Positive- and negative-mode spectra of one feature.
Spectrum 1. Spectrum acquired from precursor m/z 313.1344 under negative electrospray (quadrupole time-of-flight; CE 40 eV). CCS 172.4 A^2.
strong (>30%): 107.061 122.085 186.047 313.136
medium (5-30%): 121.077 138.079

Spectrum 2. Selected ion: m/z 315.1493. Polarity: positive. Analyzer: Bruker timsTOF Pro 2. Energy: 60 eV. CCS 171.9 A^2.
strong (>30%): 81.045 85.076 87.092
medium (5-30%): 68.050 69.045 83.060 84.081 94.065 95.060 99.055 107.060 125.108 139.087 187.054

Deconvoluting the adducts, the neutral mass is 314.1417 from 313.1344 as [M-H]-, 314.1420 from 315.1493 as [M+H]+.
- Assigned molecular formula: C13H22N4O3S
- Major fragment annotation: from the [M+H]+ precursor, 187.054 C7H11N2O2S+, 125.108 C7H13N2+, 87.092 C4H11N2+, 85.076 C4H9N2+, 81.045 C4H5N2+
- Deduced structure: CC(=O)N1CCN(S(=O)(=O)c2cn[nH]c2C(C)(C)C)CC1
- Substance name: 1-{4-[(5-tert-butyl-1H-pyrazol-4-yl)sulfonyl]piperazin-1-yl}ethan-1-one
